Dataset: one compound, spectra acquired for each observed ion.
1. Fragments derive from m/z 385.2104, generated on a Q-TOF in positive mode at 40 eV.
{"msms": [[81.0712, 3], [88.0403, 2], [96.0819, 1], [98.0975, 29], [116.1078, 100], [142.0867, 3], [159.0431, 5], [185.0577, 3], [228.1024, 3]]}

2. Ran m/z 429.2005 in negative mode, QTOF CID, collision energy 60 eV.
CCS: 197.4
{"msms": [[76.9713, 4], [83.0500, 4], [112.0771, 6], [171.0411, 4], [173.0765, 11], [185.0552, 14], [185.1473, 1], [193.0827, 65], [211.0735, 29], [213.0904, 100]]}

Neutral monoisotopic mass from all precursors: 384.2031 from 385.2104 as [M+H]+; 384.2023 from 429.2005 as [M+HCOO]-.
Give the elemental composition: C20H27F3N2O2
Top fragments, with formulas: from the [M+HCOO]- precursor, 213.0904 C12H12F3-; 211.0735 C12H10F3-; 193.0827 C12H11F2-; 173.0765 C12H10F-; 112.0771 C6H10NO-
Annotation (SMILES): O=C(NCC1(c2cccc(C(F)(F)F)c2)CCCC1)N1CCCC(CO)C1
